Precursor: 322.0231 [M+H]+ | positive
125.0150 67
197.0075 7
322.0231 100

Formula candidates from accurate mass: C7H11F3N3O4PS (-0.5 ppm), C14H12ClN3S2 (-0.9 ppm), C9H9F2N5O2S2 (-2.3 ppm), C16H7ClF3NO (-3.1 ppm), C7F5N9O (+3.8 ppm); 41 CHNOPSFCl formulas within 5 ppm
So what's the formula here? C14H12ClN3S2
Composition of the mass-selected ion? C14H13ClN3S2+
Peak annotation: 197.0075 C7H7N3S2+; 125.0150 C7H6Cl+
Characteristic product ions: 125.0150 = chlorobenzyl
Candidate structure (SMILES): Cn1c(SCc2ccccc2Cl)nnc1-c1cccs1
MS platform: Orbitrap ID-X
Collision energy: 20% (normalized)
